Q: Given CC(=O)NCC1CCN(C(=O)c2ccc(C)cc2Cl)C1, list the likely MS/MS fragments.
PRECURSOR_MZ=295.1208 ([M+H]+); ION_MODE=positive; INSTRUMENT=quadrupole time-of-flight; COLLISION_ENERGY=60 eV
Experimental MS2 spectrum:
153.0120 | 40 / 125.0160 | 100 / 99.0003 | 20 / 90.0465 | 9 / 89.0391 | 35
Ion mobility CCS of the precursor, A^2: 163.7
